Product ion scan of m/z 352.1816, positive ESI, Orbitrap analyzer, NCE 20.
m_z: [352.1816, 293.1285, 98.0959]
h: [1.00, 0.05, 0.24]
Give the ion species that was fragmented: [M+H]+
Which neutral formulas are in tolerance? C21H22FN3O (-1.0 ppm), C13H24ClF2N7 (-1.9 ppm), C15H27ClF5N (-2.5 ppm), C23H26ClN (-3.0 ppm); 20 CHNOPSFCl formulas within 5 ppm
What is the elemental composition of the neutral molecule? C21H22FN3O
How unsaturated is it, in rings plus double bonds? 12
Can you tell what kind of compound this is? Indoles and derivatives / Indoles
Which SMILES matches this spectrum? c1cc(C(=O)Nc2ccc3[nH]cc(C4CCN(C)CC4)c3c2)ccc1F
